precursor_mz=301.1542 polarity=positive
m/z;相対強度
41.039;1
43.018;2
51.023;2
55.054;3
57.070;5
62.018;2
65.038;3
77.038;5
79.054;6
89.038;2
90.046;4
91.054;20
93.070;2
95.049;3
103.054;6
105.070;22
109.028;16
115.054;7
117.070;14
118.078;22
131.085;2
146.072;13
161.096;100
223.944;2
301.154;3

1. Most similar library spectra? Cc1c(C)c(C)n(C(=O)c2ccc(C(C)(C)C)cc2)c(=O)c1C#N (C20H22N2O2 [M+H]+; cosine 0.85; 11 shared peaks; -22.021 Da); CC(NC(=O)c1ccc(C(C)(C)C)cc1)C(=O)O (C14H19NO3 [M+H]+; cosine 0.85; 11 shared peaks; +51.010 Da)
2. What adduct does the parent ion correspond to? [M+H]+
3. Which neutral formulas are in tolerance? C17H20N2O3 (-1.6 ppm), C10H17FN8O2 (+3.6 ppm), C10H20N8OS (-3.8 ppm); 16 CHNOPSFCl formulas within 5 ppm
4. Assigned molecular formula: C17H20N2O3
5. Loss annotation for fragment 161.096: C6H8N2O2
6. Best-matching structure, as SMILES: Cc1occc1C(=O)NNC(=O)c1ccc(C(C)(C)C)cc1
7. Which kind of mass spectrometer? Orbitrap ID-X, MSn scans merged into one pseudo-MS2
8. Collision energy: stepped or merged NCE 15/20/40/60
